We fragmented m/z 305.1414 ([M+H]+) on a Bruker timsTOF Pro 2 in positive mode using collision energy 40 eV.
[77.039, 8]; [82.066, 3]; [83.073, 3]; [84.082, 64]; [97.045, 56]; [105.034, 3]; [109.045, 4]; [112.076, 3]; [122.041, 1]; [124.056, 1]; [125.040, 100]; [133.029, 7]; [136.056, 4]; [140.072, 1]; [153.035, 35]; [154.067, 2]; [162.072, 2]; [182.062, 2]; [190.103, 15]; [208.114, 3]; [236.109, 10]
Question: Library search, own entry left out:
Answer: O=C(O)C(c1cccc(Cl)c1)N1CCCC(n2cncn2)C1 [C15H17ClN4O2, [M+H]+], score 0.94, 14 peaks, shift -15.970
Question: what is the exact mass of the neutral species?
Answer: 304.1336
Question: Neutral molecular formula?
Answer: C15H17FN4O2
Question: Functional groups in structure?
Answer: carboxylic acid, tertiary amine, benzene ring, piperidine, aryl fluoride
Question: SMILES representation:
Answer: O=C(O)C(c1ccccc1F)N1CCCC(n2cncn2)C1
